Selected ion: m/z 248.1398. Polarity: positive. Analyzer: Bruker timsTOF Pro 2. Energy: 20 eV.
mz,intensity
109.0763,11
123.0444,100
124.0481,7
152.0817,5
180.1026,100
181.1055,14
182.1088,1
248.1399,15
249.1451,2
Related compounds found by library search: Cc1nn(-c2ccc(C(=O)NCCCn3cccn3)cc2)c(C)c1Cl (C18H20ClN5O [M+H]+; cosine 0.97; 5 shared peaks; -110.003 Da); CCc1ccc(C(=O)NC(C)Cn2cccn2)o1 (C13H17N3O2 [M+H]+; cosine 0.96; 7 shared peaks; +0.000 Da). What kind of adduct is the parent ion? [M+H]+. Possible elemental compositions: C13H17N3O2 (+1.8 ppm), C11H22NO3P (-4.9 ppm), C8H17F4N3O (+7.1 ppm); 6 CHNOPSFCl formulas within 10 ppm. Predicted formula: C13H17N3O2. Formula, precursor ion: C13H18N3O2+. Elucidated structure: Cc1cc(C(=O)NCCCn2cccn2)c(C)o1.
